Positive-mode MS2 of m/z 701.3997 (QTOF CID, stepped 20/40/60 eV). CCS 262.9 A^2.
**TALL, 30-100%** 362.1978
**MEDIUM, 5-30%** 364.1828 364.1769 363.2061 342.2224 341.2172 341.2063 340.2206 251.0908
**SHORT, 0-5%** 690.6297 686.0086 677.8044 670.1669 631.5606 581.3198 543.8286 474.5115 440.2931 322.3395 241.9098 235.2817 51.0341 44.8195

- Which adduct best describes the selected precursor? [2M+Na]+
- Provide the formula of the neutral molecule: C19H25N5O
- Main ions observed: 251.0908 C12H12N4NaO+
- Putative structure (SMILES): C(NC(=O)NCc1ccc(-n2nc(C)cc2C)nc1)C1CC=CCC1
